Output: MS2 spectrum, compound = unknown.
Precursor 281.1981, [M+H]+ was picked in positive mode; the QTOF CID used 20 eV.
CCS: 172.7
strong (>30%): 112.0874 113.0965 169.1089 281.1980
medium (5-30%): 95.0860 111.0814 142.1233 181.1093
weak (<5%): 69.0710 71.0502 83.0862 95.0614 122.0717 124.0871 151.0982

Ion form [M+H]+; neutral M computed as 281.1981 - 1.0073 = 280.1908.
Against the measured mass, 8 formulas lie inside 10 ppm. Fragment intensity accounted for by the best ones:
C12H29N2O3P -2.7 ppm, 92%
C14H24N4O2 +3.2 ppm, 100%
C9H22F2N8 -9.7 ppm, 49%
Assigned: C14H24N4O2; ppm error +3.2; rings + double bonds 5.
Fragment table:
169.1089 C7H13N4O+, loss of C7H12O
142.1233 C8H16NO+, loss of C6H9N3O
113.0965 C7H13O+, loss of C7H12N4O
112.0874 C5H10N3+, loss of C9H15NO2
95.0860 C7H11+, loss of C7H14N4O2
Interpreted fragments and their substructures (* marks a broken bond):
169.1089 *NCC(=O)Nc1c(C)n[nH]c1C
142.1233 *CNC(C)C1CCOCC1
113.0965 *C(C)C1CCOCC1
112.0874 *Nc1c(C)n[nH]c1C
Result: N-(3,5-dimethyl-1H-pyrazol-4-yl)-2-{[1-(oxan-4-yl)ethyl]amino}acetamide | C14H24N4O2 | C1CC(C(C)NCC(=O)Nc2c(C)n[nH]c2C)CCO1
